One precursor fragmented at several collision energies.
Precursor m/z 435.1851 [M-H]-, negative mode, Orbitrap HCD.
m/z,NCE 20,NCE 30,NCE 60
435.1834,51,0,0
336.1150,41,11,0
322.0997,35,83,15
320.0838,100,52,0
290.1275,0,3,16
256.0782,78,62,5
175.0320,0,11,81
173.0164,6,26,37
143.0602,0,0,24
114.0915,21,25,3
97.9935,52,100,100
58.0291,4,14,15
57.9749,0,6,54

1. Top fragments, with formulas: 290.1275 C18H16N3O-, 175.0320 C9H7N2S-, 173.0164 C9H5N2S-, 114.0915 C6H12NO-, 97.9935 C3H2N2S-, 58.0291 C2H4NO-, 57.9749 CNS-
2. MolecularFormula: C24H28N4O2S
3. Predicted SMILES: Cc1ccc(CNC(=O)c2ccc(-n3ccnc3SCC(=O)NC(C)(C)C)cc2)cc1
